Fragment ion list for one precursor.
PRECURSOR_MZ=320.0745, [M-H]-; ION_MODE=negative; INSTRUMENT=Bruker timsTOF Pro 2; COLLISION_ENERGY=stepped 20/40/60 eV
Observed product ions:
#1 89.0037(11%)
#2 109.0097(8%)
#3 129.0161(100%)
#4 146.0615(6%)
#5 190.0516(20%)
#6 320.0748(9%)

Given [M-H]-, one obtains M = 320.0745 + 1.0073 = 321.0818 Da.
Taking C16H13F2NO4 from the 71 candidates at 10 ppm (+1.6 ppm error, RDBE 10).
Key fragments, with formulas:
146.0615 C9H8NO-, loss of C7H4F2O3
129.0161 C6H3F2O-, loss of C10H9NO3
109.0097 C6H2FO-, loss of C10H10FNO3
89.0037 C6HO-, loss of C10H11F2NO3
Result: 3-{[2-(2,4-difluorophenoxy)ethyl]carbamoyl}benzoic acid | C16H13F2NO4 | O=C(O)c1cccc(C(=O)NCCOc2ccc(F)cc2F)c1
